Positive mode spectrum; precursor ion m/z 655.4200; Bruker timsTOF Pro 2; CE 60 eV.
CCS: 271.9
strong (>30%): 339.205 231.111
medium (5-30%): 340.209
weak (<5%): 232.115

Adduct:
[2M+Na]+
Neutral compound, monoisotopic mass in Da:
316.2151
Deduce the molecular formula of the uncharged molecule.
C19H28N2O2
Best-matching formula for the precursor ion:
C38H56N4NaO4+
Structural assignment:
CC(C)(C)c1cnc(CCC(=O)N2CC3(CCC3)C2C2CC2)o1
Name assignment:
3-(5-tert-butyl-1,3-oxazol-2-yl)-1-{1-cyclopropyl-2-azaspiro[3.3]heptan-2-yl}propan-1-one
